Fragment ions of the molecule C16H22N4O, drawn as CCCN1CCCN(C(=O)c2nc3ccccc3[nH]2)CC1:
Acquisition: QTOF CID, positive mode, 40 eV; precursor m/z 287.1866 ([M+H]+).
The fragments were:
145.040 100 C8H5N2O+
174.067 60 C9H8N3O+
169.134 29 C9H17N2O+
202.098 15 C11H12N3O+
100.113 14 C6H14N+
200.083 14 C11H10N3O+
127.088 7 C6H11N2O+
98.097 7 C6H12N+
119.061 7 C7H7N2+
117.046 6 C7H5N2+
228.114 4 C13H14N3O+
163.051 4
72.082 4 C4H10N+
84.082 4 C5H10N+
172.088 3 C10H10N3+
159.093 3
